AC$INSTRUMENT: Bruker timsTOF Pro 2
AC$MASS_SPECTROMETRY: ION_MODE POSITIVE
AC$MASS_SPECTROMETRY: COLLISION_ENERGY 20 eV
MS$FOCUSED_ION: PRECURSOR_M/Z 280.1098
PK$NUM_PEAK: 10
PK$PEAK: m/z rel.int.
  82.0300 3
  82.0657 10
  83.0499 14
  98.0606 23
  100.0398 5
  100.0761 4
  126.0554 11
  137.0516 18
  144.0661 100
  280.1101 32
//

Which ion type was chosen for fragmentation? [M+H]+
Mass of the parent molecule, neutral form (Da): 279.1019
Empirical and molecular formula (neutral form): C13H14FN3O3
Determine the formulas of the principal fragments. 137.0516 C7H6FN2+, 98.0606 C5H8NO+, 83.0499 C5H7O+
Name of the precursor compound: (3R,5S)-1-[3-(4-fluorophenyl)-1,2,4-oxadiazol-5-yl]-5-(hydroxymethyl)pyrrolidin-3-ol
In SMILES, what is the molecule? OCC1CC(O)CN1c1nc(-c2ccc(F)cc2)no1
